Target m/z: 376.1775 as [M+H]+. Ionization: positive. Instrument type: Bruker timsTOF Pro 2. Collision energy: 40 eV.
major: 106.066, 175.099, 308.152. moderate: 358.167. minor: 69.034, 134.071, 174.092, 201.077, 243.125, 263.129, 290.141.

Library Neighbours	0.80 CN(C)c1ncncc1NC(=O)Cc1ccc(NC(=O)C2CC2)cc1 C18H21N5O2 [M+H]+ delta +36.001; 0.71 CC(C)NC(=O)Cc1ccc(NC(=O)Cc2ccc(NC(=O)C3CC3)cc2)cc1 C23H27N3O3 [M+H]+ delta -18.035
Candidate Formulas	C12H30ClN5O4S (-1.3 ppm), C21H21N5O2 (+1.9 ppm), C15H25F4NO5 (+8.9 ppm); 71 CHNOPSFCl formulas within 10 ppm
Formula	C21H21N5O2
Fragments	358.167 C21H20N5O+, 308.152 C17H18N5O+, 175.099 C9H11N4+, 174.092 C11H12NO+, 106.066 C7H8N+
Smiles	Cc1nc(-c2cccc(NC(=O)Cc3ccc(NC(=O)C4CC4)cc3)c2)n[nH]1
